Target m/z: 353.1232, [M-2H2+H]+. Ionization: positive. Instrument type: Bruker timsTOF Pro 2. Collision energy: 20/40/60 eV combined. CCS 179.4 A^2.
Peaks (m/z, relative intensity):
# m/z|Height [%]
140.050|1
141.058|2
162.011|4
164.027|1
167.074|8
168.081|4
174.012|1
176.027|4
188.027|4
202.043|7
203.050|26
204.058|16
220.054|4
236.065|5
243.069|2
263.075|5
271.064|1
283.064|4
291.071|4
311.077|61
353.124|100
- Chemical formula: C16H19F3N4O2
- Annotated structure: O=C(c1ncccc1C(F)(F)F)N1CCC(N2CCCNC2=O)CC1
